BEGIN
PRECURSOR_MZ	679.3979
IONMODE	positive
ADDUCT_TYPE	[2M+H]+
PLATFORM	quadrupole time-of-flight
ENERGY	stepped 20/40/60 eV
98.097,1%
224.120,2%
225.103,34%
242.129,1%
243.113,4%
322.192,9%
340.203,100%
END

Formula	C20H25N3O2
Fragments	340.203 C20H26N3O2+, 322.192 C20H24N3O+, 225.103 C14H13N2O+
Smiles	C1CCCC(NC(=O)c2nn(-c3ccccc3C)c3c2CCC3)C1O
